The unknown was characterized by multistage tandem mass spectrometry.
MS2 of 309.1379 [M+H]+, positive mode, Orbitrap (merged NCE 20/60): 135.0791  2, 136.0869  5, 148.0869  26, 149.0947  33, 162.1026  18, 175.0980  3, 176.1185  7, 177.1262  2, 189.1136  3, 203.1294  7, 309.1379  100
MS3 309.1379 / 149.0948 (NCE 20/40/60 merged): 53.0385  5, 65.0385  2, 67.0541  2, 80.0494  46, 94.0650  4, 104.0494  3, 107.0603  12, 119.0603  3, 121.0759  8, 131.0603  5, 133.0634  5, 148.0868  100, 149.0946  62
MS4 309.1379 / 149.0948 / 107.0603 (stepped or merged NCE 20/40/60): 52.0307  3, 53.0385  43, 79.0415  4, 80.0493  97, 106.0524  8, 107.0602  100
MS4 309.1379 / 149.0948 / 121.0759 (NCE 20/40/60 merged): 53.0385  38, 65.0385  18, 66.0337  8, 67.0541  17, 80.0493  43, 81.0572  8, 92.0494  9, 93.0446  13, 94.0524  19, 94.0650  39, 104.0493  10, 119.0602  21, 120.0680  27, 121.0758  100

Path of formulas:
C14H21N4O2S+, minus C6H10NO2S gives C8H11N3+, minus C2H4N gives C6H7N2+
C14H21N4O2S+, minus C6H10NO2S gives C8H11N3+, minus CH2N gives C7H9N2+
Formula: C14H20N4O2S
Smiles: O=S(=O)(C1CC1)N1CCN(c2ncnc3c2CCC3)CC1
